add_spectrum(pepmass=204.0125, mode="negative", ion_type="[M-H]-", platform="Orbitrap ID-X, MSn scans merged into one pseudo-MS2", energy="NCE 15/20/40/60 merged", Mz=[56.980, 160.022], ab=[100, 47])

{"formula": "C10H7NO2S", "neutral_losses": "CO2 (carbon dioxide) to 160.022", "groups": "carboxylic acid; benzene ring; thiazole", "smiles": "O=C(O)c1cnc(-c2ccccc2)s1"}
